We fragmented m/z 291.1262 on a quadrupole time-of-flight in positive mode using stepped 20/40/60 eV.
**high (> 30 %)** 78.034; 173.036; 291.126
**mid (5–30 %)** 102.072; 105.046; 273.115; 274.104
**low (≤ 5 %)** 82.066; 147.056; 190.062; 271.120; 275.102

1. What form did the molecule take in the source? [M+H]+
2. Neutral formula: C14H15FN4O2
3. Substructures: amide; secondary amine; pyridine; pyrrolidine; pyrimidine
4. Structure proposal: O=C(NCC1CC(F)CN1)c1cnc2ccccn2c1=O
